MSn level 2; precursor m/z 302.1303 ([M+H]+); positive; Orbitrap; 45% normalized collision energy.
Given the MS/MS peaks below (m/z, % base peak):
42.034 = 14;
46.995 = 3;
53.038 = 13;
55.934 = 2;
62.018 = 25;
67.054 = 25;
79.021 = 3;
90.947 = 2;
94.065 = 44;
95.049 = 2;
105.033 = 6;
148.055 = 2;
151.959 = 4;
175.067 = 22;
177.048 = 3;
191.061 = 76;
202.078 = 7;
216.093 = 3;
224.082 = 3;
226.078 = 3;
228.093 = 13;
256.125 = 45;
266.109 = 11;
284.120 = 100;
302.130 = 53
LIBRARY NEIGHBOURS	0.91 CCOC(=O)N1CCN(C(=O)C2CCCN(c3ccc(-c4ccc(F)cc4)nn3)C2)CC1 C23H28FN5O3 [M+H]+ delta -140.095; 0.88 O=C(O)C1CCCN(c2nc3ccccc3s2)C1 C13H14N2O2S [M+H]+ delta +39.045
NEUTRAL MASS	301.1227
FORMULA	C16H16FN3O2
NEUTRAL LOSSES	H2O (water) to 284.120; CH2O2 (formic acid (or H2O + CO)) to 256.125
RDBE	10
SMILES	O=C(O)C1CCCN(c2ccc(-c3ccc(F)cc3)nn2)C1
